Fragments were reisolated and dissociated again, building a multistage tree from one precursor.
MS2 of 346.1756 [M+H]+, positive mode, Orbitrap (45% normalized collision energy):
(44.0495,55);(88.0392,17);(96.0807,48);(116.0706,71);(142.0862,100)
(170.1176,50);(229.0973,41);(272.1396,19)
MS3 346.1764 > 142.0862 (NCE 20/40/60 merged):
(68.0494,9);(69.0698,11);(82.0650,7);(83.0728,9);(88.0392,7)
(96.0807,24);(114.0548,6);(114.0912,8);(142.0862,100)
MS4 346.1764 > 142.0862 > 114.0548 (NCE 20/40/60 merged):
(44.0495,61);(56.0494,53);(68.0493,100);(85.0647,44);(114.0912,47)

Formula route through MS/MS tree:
C18H24N3O4+ -(C11H12N2O2)-> C7H12NO2+ -(C2H4)-> C5H8NO2+
FORMULA: C18H23N3O4
SMILES: CCOC(=O)CN1CCC(N2CC(=O)N(c3ccccc3)C2=O)CC1
NAME: ethyl 2-(4-(2,4-dioxo-3-phenylimidazolidin-1-yl)piperidin-1-yl)acetate
